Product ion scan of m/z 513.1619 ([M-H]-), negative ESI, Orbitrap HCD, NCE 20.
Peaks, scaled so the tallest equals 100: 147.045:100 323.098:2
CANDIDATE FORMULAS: C18H27FN10O3S2 (-0.2 ppm), C23H30O13 (+1.0 ppm), C22H31N2O10P (-4.8 ppm); 227 CHNOPSFCl formulas within 5 ppm
FORMULA: C23H30O13
GROUPS: ester, alcohol, glycoside, benzene ring
SMILES: CC(=O)OCC1OC(OC2(CO)OC(CO)C(OC(=O)C=Cc3ccccc3)C2O)C(O)C(O)C1O
